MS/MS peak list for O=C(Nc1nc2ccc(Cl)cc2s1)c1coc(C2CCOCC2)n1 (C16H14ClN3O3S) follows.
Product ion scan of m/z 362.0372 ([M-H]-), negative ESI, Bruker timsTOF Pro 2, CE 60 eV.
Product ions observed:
81.9756   6, 131.9905   64 C7H2NS-, 152.0701   7 C8H10NO2-, 167.9691   100 C7H3ClNS-, 171.0028   6, 181.9709   37 C7H3ClN2S-, 182.9783   63 C7H4ClN2S-, 183.9620   15, 220.9826   53, 231.9744   7 C10H3ClN3S-, 241.0309   18, 244.0277   20, 246.9983   7, 248.9780   8, 260.0050   6 C12H7ClN3S-, 305.0390   6 C14H12ClN3OS-
Ion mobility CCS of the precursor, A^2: 192.3
